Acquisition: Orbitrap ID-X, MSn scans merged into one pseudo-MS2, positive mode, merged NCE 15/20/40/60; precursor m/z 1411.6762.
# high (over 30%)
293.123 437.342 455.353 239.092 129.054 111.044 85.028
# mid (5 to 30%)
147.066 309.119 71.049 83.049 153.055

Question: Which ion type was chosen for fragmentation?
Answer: [M+H]+
Question: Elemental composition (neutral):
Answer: C66H106O32
Question: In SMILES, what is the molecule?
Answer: CC1OC(OC2C(C)OC(OC3C(OC(=O)C45CCC(C)(C)CC4C4=CCC6C7(C)CCC(OC8OC(C(=O)O)C(O)C(O)C8OC8OC(CO)C(O)C(OC9OC(C)C(O)C(O)C9O)C8O)C(C)(CO)C7CCC6(C)C4(C)CC5)OC(CO)C(O)C3O)C(O)C2O)C(O)C(O)C1O
